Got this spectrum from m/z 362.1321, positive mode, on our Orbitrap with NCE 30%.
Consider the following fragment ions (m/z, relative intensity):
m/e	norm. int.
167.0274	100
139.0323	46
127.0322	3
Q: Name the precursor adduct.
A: [M+H]+
Q: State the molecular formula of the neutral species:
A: C21H19N3OS
Q: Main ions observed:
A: 167.0274 C7H7N2OS+; 139.0323 C6H7N2S+; 127.0322 C5H7N2S+
Q: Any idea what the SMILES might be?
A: Cc1ccnc(SCC(=O)N2c3ccccc3CCc3ccccc32)n1
